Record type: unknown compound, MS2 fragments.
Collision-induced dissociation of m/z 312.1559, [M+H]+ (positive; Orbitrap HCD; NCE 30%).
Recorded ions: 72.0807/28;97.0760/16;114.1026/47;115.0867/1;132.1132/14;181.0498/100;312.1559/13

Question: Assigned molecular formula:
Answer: C14H21N3O5
Question: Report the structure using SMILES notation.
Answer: COc1cc(C(=O)OCCCCN=C(N)N)cc(OC)c1O
Question: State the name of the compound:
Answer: Leonurine
